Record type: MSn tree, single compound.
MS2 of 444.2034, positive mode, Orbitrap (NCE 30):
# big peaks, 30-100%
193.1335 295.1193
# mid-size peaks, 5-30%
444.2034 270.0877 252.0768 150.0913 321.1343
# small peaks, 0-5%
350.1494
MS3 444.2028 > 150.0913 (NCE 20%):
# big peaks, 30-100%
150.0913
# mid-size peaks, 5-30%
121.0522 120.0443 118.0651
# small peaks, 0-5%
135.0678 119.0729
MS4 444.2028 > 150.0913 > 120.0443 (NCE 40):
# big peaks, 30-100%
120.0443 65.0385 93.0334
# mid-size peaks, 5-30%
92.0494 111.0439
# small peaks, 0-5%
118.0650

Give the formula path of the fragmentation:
C25H26N5O3+ -(C16H14N4O2)-> C9H12NO+ -(C2H6)-> C7H6NO+
Which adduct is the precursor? [M+H]+
Which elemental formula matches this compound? C25H25N5O3
Predicted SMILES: COc1ccccc1N1CCN(C(=O)c2c[nH]c3c(c(C)nn3-c3ccccc3)c2=O)CC1
